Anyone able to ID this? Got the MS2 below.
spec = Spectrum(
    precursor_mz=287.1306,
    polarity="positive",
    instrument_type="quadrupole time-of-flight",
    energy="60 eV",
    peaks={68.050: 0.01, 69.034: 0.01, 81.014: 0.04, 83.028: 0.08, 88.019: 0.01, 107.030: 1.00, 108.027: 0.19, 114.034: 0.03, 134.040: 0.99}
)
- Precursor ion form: [M+H]+
- What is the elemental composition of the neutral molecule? C15H15FN4O
- Can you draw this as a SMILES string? Cc1noc(C2CCN(Cc3cc(C#N)ccc3F)C2)n1
